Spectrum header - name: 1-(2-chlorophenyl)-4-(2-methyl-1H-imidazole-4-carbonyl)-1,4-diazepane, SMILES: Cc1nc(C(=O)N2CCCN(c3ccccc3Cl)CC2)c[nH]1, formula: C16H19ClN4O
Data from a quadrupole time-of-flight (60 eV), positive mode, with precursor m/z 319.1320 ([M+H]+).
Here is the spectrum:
+++ (30-100%): 109.040
++ (5-30%): 81.045,108.056,140.026,154.043
+ (0-5%): 118.066,119.073,130.065
CCS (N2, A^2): 168.7
